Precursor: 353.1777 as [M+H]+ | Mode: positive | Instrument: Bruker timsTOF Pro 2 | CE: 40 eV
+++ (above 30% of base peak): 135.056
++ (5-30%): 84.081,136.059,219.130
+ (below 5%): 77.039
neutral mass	352.1699
precursor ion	C20H22FN4O+
fragments	219.130 C13H16FN2+, 135.056 C7H7N2O+, 84.081 C5H10N+
diagnostic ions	84.081 = tetrahydropyridinium (piperidine type)
formula	C20H21FN4O
rdbe	12
groups	amide, benzene ring, indole, piperidine, pyrazole, aryl fluoride
name	3-(1-{1H,4H,5H,6H-cyclopenta[c]pyrazole-3-carbonyl}piperidin-4-yl)-5-fluoro-1H-indole
smiles	C(=O)(c1n[nH]c2c1CCC2)N1CCC(c2c[nH]c3ccc(F)cc23)CC1
